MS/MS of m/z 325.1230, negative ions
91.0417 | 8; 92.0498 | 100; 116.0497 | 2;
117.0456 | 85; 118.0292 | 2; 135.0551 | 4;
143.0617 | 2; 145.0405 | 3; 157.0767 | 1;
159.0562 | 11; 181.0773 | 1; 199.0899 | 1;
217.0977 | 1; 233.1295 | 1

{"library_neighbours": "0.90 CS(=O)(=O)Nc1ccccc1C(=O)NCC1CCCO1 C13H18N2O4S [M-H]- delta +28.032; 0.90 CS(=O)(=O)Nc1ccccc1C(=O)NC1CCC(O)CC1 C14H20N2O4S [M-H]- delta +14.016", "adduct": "[M-H]-", "formula": "C15H22N2O4S", "fragments": "159.0562 C9H7N2O-, 117.0456 C7H5N2-, 92.0498 C6H6N-", "smiles": "CCS(=O)(=O)Nc1ccccc1C(=O)NC(C)C1CCCO1", "name": "2-ethanesulfonamido-N-[1-(oxolan-2-yl)ethyl]benzamide", "instrument": "Bruker timsTOF Pro 2", "collision_energy": "60 eV", "ccs": "184.9"}
